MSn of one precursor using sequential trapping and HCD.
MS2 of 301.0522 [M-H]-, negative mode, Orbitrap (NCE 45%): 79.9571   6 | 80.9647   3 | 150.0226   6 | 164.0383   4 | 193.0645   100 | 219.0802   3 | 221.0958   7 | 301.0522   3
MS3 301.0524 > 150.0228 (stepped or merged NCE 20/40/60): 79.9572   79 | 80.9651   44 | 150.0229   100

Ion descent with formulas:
C8H17N2O6S2- -(C4H9NO3S)-> C4H8NO3S-
{"formula": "C8H18N2O6S2", "name": "PIPES", "smiles": "O=S(=O)(O)CCN1CCN(CCS(=O)(=O)O)CC1"}
